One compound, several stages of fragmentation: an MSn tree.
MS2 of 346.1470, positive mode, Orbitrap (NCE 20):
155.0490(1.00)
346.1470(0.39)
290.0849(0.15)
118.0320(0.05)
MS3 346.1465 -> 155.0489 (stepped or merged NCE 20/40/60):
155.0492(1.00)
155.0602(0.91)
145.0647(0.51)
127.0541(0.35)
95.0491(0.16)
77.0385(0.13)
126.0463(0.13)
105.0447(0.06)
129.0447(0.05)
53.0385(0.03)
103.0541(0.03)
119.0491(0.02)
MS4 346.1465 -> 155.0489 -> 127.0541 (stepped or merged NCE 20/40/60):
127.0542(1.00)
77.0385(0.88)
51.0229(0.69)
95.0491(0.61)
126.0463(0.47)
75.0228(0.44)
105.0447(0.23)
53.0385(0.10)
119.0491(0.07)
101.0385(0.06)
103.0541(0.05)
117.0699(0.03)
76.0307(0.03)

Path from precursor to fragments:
C19H24NO3S+ -(C8H17NO2S)-> C11H7O+ -(CO)-> C10H7+
Precursor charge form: [M+H]+. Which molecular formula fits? C19H23NO3S. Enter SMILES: CC(C)(C)S(=O)(=O)C1CCN(C(=O)c2ccc3ccccc3c2)C1.
